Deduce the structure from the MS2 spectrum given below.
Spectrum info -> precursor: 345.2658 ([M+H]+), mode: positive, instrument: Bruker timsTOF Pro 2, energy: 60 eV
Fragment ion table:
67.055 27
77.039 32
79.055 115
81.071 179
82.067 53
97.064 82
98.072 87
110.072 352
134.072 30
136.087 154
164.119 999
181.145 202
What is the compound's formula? C20H32N4O. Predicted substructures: amide; piperidine. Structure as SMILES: Cn1cnnc1CC1CCN(C(=O)CC(C2CCC2)C2CCC2)CC1.
